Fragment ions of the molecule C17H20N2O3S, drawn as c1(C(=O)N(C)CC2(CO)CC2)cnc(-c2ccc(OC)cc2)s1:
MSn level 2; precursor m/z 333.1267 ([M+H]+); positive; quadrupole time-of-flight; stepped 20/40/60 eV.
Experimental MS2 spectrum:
ProductMz:
133.0528; 134.0607; 149.0303; 151.0221; 177.0252; 190.0330; 192.0486; 204.0487; 217.0568; 218.0288; 249.0698; 258.0954; 315.1171; 333.1278
int:
0.07; 0.04; 0.14; 0.03; 0.14; 0.32; 0.24; 0.03; 0.03; 0.19; 0.13; 0.06; 0.05; 1.00
